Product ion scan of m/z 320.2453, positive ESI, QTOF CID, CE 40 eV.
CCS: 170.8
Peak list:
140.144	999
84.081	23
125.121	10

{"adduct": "[M+H]+", "formula": "C17H29N5O", "diagnostic_ions": "84.081 = tetrahydropyridinium (piperidine type)", "rdbe": "6", "smiles": "CC(C)C(C(=O)NCCn1cnnc1C1CC1)N1CCCCC1"}
